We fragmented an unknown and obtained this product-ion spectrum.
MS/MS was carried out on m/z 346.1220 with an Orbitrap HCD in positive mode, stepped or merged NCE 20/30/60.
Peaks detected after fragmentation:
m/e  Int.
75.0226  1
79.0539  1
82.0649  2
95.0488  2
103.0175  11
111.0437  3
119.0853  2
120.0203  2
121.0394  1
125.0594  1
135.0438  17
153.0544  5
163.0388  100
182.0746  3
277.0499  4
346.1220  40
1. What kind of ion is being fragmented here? [M+H]+
2. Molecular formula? C17H19N3O3S
3. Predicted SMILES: COC(=O)c1ccc(C(=O)N2CCC(c3nnc(C)s3)CC2)cc1
